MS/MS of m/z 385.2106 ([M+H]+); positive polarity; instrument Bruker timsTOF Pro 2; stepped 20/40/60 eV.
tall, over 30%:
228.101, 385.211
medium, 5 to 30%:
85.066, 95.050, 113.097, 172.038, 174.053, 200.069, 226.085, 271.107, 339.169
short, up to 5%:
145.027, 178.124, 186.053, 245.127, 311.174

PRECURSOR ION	C20H28F3N2O2+
FORMULA	C20H27F3N2O2
SMILES	CCOC1(C(=O)NC2CCN(c3cccc(C(F)(F)F)c3)CC2)CCCC1
